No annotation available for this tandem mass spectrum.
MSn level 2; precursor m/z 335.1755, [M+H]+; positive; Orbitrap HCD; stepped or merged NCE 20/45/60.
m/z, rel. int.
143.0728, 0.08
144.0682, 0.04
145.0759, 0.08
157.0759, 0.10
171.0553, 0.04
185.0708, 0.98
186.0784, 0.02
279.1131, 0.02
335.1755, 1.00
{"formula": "C21H22N2O2", "groups": "amide; benzene ring; pyridine", "smiles": "CC(C)(C)c1ccc(OCC(=O)Nc2cccc3ncccc23)cc1", "name": "2-(4-tert-butylphenoxy)-N-(5-quinolinyl)acetamide"}
